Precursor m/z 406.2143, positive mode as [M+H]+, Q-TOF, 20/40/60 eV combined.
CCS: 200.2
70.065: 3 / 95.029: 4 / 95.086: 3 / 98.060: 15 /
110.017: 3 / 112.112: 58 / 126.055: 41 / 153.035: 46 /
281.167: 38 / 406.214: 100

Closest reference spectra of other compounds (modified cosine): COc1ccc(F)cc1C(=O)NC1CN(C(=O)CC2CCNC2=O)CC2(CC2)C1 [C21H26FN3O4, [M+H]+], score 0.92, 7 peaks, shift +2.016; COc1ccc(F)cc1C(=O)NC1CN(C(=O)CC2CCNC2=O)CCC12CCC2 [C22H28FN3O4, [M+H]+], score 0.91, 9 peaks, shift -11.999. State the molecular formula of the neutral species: C21H28FN3O4. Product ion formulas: 153.035 C8H6FO2+; 126.055 C6H8NO2+; 112.112 C7H14N+. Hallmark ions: 70.065 = pyrrolinium (proline/pyrrolidine immonium). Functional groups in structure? amide, lactam, methoxy, benzene ring, piperidine, aryl fluoride. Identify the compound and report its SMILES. COc1ccc(F)cc1C(=O)NC1CN(C(=O)CC2CCNC2=O)CC(C)(C)C1.
